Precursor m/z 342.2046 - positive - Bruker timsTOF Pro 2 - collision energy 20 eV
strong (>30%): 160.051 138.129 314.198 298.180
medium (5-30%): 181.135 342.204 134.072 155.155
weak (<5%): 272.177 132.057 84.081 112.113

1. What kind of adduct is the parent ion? [M+H]+
2. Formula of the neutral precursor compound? C17H23N7O
3. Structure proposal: C(=O)(NC1CC(N2CCCCC2)C1)c1cccc(-n2nnnc2N)c1
4. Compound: 3-(5-amino-1H-1,2,3,4-tetrazol-1-yl)-N-[3-(piperidin-1-yl)cyclobutyl]benzamide
